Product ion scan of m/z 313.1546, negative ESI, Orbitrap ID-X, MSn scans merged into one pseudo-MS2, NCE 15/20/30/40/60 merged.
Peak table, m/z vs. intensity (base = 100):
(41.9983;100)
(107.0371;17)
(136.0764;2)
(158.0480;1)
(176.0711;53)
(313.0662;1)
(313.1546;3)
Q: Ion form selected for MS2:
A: [M-H]-
Q: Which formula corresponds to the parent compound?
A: C18H22N2O3
Q: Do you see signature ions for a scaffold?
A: 41.9983 = cyanate
Q: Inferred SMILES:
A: CCOc1ccc(NC(=O)NCC(C)(O)c2ccccc2)cc1
